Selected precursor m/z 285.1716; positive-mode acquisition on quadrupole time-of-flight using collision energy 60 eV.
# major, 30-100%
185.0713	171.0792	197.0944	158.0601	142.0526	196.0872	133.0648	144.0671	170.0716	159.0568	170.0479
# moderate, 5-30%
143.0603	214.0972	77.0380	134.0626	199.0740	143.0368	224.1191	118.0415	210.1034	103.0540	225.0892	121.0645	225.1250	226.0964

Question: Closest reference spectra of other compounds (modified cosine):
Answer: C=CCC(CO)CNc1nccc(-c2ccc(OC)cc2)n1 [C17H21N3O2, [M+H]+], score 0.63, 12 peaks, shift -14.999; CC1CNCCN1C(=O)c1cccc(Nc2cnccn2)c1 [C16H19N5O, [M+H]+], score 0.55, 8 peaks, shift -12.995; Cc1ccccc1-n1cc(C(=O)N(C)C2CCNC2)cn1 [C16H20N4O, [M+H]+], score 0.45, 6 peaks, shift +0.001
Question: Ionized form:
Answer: [M+H]+
Question: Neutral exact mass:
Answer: 284.1637
Question: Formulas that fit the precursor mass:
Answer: C8H22ClFN8 (+1.1 ppm), C16H20N4O (+2.2 ppm), C15H25ClN2O (-4.3 ppm), C11H26FN2O3P (-7.7 ppm), C13H24N4OS (-9.7 ppm); 17 CHNOPSFCl formulas within 10 ppm
Question: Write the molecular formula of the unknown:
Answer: C16H20N4O
Question: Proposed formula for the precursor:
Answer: C16H21N4O+
Question: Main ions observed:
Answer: 214.0972 C12H12N3O+, 196.0872 C12H10N3+, 185.0713 C11H9N2O+, 170.0716 C10H8N3+, 170.0479 C10H6N2O+, 144.0671 C9H8N2+, 143.0603 C9H7N2+, 142.0526 C9H6N2+
Question: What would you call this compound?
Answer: 1-[4-(4-methoxyphenyl)pyrimidin-2-yl]piperidin-4-amine
Question: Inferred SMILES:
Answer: COc1ccc(-c2ccnc(N3CCC(N)CC3)n2)cc1
